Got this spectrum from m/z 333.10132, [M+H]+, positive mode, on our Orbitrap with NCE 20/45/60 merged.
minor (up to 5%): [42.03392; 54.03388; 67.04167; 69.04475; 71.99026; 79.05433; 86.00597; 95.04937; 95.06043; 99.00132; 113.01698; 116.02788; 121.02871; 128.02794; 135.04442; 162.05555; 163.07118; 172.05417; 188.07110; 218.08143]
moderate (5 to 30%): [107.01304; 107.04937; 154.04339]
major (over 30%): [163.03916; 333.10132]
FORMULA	C15H16N4O3S
SMILES	Cc1nnc(N2CC(NC(=O)c3cccc4c3OCCO4)C2)s1
